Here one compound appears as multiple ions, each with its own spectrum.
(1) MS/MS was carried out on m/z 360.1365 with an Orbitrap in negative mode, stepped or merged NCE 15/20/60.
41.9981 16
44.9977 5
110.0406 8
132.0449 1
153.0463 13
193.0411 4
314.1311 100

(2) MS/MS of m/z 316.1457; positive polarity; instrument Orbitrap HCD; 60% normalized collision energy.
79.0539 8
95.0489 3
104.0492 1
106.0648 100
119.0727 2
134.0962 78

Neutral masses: 315.1383 from 360.1365 as [M+HCOO]-, 315.1384 from 316.1457 as [M+H]+.
MolecularFormula: C17H18FN3O2. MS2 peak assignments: from the [M+HCOO]- precursor, 314.1311 C17H17FN3O2-, 110.0406 C6H5FN-, 41.9981 CNO-. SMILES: O=C(CN(CC)c1ccccc1)Nc1ccc(F)c(C(N)=O)c1.
